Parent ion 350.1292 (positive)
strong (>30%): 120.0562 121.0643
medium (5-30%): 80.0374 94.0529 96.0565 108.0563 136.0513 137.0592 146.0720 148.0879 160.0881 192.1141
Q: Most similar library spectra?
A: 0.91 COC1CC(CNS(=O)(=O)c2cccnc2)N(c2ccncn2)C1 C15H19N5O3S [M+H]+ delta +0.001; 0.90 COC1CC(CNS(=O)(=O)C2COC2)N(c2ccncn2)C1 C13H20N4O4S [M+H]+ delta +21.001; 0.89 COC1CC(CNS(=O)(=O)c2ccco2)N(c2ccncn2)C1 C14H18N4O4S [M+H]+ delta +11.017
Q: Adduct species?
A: [M+H]+
Q: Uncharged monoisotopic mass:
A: 349.1209
Q: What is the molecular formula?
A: C15H19N5O3S
Q: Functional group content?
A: methoxy, sulfonamide, pyridine, pyrrolidine, pyrimidine
Q: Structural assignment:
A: COC1CC(CNS(=O)(=O)c2ccncc2)N(c2ccncn2)C1
Q: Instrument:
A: Bruker timsTOF Pro 2
Q: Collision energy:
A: 60 eV
Q: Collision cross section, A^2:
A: 177.6
